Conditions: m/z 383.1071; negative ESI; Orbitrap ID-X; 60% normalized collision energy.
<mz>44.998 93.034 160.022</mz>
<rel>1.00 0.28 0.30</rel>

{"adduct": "[M+HCOO]-", "candidate_formulas": "C19H18N2O2S (0.0 ppm), C9H22ClF2N4O3P (+0.8 ppm), C13H23ClF4OS (-1.6 ppm), C16H16F6O (-4.8 ppm); 39 CHNOPSFCl formulas within 5 ppm", "formula": "C19H18N2O2S", "fragments": "160.022 C9H6NS-; 93.034 C6H5O-", "smiles": "CC(Oc1ccccc1)C(=O)NCc1ccnc(-c2ccsc2)c1"}
